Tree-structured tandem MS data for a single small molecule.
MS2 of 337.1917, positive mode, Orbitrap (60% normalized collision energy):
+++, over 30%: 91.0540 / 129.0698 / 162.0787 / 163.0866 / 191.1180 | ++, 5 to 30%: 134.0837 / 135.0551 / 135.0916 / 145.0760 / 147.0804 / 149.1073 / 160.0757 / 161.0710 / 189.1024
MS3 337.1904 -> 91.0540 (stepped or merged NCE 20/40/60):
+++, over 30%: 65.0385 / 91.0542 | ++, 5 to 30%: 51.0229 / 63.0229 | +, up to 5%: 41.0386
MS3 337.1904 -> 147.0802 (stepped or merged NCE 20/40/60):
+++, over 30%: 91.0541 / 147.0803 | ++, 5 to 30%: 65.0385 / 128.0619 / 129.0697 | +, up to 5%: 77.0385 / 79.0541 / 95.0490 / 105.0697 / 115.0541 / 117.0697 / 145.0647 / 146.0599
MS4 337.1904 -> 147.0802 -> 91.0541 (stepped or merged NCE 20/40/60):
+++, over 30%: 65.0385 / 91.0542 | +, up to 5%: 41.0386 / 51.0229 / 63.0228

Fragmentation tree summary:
C21H25N2O2+ -(C14H18N2O2)-> C7H7+
C21H25N2O2+ -(C11H14N2O)-> C10H11O+ -(C3H4O)-> C7H7+
ADDUCT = [M+H]+
FORMULA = C21H24N2O2
SMILES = c1cccc(CCCC(=O)Nc2ccc3c(c2)CCC(=O)N3CC)c1
NAME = N-(1-ethyl-2-oxo-1,2,3,4-tetrahydroquinolin-6-yl)-4-phenylbutanamide
